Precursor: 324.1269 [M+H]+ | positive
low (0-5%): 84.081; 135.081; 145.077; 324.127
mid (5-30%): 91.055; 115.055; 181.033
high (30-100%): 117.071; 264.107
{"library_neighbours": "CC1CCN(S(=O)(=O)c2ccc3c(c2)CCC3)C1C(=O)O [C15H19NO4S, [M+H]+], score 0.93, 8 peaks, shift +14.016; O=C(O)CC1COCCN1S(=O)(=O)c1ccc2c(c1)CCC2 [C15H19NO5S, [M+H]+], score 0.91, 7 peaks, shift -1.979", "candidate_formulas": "C16H21NO4S (+1.5 ppm), C9H18FN7O3S (+6.3 ppm), C16H22ClN3S (-8.3 ppm); 45 CHNOPSFCl formulas within 10 ppm", "formula": "C16H21NO4S", "fragments": "264.107 C14H18NO2S+, 181.033 C9H9O2S+, 117.071 C9H9+, 115.055 C9H7+, 91.055 C7H7+", "rdbe": "7", "groups": "carboxylic acid; sulfonamide; benzene ring; piperidine", "smiles": "O=C(O)CC1CCCCN1S(=O)(=O)c1ccc2c(c1)CCC2", "instrument": "Bruker timsTOF Pro 2", "collision_energy": "stepped 20/40/60 eV", "ccs": "170.5"}
